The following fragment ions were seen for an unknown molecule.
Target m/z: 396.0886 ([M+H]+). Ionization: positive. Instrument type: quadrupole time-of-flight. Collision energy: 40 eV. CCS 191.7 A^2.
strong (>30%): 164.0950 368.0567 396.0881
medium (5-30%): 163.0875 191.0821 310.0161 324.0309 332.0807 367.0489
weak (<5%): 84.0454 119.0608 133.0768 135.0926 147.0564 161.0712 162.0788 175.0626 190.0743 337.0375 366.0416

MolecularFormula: C18H19Cl2N3O3
SMILES: CCOc1c(Cl)cc(NC(=O)c2cncc(N3CCOCC3)c2)cc1Cl
